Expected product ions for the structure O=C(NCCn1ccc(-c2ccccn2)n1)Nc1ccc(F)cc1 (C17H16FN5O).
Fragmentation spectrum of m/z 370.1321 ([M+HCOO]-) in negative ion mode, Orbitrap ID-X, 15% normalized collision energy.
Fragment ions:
44.9981 7
110.0415 20
144.0571 10
179.0629 11
324.1269 100
